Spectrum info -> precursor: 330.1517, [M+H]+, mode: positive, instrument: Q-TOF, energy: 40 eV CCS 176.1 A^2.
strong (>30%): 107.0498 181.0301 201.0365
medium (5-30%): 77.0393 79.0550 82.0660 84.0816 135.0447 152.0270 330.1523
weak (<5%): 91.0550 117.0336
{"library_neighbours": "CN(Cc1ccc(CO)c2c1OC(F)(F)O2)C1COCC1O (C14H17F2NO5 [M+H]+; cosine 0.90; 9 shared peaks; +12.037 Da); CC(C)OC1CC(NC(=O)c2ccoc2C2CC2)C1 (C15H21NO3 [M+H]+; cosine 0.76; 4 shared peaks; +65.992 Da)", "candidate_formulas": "C16H21F2NO4 (+1.7 ppm), C9H18F3N7O3 (+6.4 ppm), C14H20F5NO2 (+9.1 ppm), C11H19F4N5O2 (-9.3 ppm); 44 CHNOPSFCl formulas within 10 ppm", "formula": "C16H21F2NO4", "fragments": "201.0365 C9H7F2O3+, 181.0301 C9H6FO3+, 152.0270 C8H5FO2+, 117.0336 C8H5O+, 84.0816 C5H10N+, 82.0660 C5H8N+", "groups": "alcohol; tertiary amine; benzene ring; pyrrolidine", "smiles": "CCOCC1CCN(Cc2ccc(CO)c3c2OC(F)(F)O3)C1"}
